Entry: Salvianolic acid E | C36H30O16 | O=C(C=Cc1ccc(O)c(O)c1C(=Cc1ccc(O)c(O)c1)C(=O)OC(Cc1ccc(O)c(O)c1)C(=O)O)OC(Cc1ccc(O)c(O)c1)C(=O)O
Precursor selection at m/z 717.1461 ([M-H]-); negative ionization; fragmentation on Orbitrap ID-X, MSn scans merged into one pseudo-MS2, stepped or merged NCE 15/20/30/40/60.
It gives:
mz, Height, label
109.0293, 96, C6H5O2-
185.0240, 84, C11H5O3-
223.0399, 66, C14H7O3-
249.0553, 114, C16H9O3-
251.0346, 101, C15H7O4-
265.0501, 78, C16H9O4-
277.0500, 69, C17H9O4-
279.0294, 279, 
293.0450, 105, C17H9O5-
295.0606, 83, C17H11O5-
321.0398, 999, C18H9O6-
339.0503, 154, C18H11O7-
